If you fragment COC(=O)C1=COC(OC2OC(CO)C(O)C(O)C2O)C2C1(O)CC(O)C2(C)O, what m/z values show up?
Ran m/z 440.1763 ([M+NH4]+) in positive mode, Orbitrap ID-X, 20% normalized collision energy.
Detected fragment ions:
225.0760 999 C11H13O5+
207.0654 340 C11H11O4+
193.0497 21 C10H9O4+
243.0865 20 C11H15O6+
